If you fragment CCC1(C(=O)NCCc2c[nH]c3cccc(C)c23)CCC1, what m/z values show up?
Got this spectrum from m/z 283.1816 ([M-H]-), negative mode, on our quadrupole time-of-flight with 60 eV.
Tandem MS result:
**high** 130.0668 [C9H8N-]
**mid** 98.0630 [C5H8NO-], 126.0912 [C7H12NO-], 142.0681 [C10H8N-], 143.0727 [C10H9N-], 144.0828 [C10H10N-]
**low** 156.0818 [C11H10N-]
